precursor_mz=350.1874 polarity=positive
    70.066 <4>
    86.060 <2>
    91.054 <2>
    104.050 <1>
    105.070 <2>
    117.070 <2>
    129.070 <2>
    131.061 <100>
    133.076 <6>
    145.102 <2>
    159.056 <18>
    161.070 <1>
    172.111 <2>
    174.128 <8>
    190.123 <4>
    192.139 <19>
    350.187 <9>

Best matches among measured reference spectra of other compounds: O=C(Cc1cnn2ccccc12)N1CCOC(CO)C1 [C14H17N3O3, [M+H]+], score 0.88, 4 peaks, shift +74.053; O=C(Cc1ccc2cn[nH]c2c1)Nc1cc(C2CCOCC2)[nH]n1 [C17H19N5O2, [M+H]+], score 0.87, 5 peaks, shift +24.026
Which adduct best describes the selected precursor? [M+H]+
What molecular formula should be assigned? C21H23N3O2
Structure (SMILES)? O=C(Cc1c[nH]c2ncccc12)N1CCC(c2ccccc2)C(CO)C1
Instrument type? Bruker timsTOF Pro 2
Energy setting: 40 eV
Collision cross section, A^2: 191.9
